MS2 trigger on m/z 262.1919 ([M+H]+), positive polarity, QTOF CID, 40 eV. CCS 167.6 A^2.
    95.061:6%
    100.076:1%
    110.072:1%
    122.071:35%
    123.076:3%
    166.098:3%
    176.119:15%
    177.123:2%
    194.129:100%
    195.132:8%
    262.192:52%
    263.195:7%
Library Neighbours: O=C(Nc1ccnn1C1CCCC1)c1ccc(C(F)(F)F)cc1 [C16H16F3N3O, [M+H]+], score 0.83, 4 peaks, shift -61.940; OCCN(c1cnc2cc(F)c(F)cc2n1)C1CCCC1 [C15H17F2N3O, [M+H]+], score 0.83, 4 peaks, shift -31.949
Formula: C15H23N3O
Smiles: C1CCCC1OC1CCN(c2cc(C)ncn2)CC1
